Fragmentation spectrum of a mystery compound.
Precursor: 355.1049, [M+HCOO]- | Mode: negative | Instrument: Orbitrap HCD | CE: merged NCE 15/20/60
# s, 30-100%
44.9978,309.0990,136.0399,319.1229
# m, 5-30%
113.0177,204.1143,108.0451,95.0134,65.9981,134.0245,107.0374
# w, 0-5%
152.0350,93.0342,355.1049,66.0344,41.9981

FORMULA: C16H14N4O3
SMILES: O=C(NCc1cnn2ccccc12)Nc1ccc2c(c1)OCO2
